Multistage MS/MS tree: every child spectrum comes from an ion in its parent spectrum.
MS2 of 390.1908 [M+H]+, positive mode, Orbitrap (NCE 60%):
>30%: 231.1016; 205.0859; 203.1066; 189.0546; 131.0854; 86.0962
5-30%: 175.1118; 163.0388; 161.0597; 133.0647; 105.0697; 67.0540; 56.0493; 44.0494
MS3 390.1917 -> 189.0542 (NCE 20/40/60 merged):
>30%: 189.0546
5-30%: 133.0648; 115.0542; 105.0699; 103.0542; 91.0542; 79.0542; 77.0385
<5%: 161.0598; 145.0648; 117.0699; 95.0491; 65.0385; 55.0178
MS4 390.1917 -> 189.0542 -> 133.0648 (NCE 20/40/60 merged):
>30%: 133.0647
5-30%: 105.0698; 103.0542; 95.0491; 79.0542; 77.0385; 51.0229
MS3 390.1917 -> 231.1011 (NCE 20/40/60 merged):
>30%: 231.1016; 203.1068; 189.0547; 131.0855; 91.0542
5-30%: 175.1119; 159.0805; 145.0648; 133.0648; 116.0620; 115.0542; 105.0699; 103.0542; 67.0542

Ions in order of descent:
C21H28NO6+ -(C10H19NO3)-> C11H9O3+ -(C2O2)-> C9H9O+
C21H28NO6+ -(C7H13NO3)-> C14H15O3+
1. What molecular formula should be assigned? C21H27NO6
2. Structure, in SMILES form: C(C)(C)CC(NC(=O)C(C)Oc1ccc2c(CCC)cc(=O)oc2c1)C(=O)O
